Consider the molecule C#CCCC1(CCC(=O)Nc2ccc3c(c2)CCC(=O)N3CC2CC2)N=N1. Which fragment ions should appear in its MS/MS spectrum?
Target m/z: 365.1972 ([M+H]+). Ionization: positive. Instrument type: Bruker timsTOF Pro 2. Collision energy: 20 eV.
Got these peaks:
95.0856,17 "C7H11+"
161.0714,30 "C9H9N2O+"
175.0873,33 "C10H11N2O+"
217.1342,100 "C13H17N2O+"
267.1494,24 "C17H19N2O+"
283.1448,51 "C17H19N2O2+"
309.1972,17 "C20H25N2O+"
337.1916,58 "C21H25N2O2+"
